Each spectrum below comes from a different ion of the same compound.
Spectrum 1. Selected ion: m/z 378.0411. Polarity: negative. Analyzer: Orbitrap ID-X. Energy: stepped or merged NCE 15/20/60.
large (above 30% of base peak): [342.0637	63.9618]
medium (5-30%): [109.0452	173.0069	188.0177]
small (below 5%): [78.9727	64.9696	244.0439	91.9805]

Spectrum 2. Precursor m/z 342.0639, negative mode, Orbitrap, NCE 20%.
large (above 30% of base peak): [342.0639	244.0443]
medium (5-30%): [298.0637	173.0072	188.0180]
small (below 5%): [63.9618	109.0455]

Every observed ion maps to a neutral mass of 343.0717 from 378.0411 as [M+Cl]-; 343.0712 from 342.0639 as [M-H]-.
Formula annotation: C15H18FNO3S2
Can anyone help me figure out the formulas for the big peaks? from the [M+Cl]- precursor, 342.0637 C15H17FNO3S2-, 78.9727 HNO2S-, 64.9696 HO2S-, 63.9618 O2S-
Resolved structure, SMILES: CC(O)(CNS(=O)(=O)Cc1cccc(F)c1)Cc1ccsc1
